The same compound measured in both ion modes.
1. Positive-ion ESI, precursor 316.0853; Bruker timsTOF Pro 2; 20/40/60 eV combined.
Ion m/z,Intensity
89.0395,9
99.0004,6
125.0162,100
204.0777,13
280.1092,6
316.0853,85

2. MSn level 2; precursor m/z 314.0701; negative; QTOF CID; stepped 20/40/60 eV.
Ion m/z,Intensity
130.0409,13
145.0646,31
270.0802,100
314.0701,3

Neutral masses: 315.0780 from 316.0853 as [M+H]+; 315.0774 from 314.0701 as [M-H]-.
FORMULA: C16H14ClN3O2
FRAGMENTS: from the [M-H]- precursor, 270.0802 C15H13ClN3-; 130.0409 C7H4N3-
SMILES: Cc1cc(C(=O)O)c2c(C)nn(Cc3ccc(Cl)cc3)c2n1
